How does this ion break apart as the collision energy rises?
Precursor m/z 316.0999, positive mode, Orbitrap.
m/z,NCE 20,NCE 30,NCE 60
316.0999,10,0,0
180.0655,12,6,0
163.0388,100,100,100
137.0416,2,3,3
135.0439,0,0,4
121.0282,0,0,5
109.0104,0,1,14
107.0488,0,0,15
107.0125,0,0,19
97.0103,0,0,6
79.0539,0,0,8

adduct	[M+H]+
fragments	180.0655 C9H10NO3+; 163.0388 C9H7O3+; 109.0104 C6H5S+; 107.0488 C7H7O+; 107.0125 C6H3O2+
formula	C17H17NO3S
smiles	O=C(NCC1(c2ccsc2)CC1)c1cccc2c1OCCO2
